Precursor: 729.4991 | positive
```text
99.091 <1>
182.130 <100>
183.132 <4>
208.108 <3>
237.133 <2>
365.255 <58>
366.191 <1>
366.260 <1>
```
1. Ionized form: [2M+H]+
2. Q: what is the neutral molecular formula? C19H32N4O3
3. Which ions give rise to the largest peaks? 365.255 C19H33N4O3+; 208.108 C10H14N3O2+; 182.130 C9H16N3O+
4. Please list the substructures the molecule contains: tertiary amine; urea; piperazine
5. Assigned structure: Cc1cc(CN2CCN(C(=O)NCC3CCOC3C(C)(C)C)CC2)on1
6. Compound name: N-{[(2S,3R)-2-tert-butyloxolan-3-yl]methyl}-4-[(3-methyl-1,2-oxazol-5-yl)methyl]piperazine-1-carboxamide
7. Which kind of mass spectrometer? Bruker timsTOF Pro 2
8. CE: stepped 20/40/60 eV
9. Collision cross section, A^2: 265.9
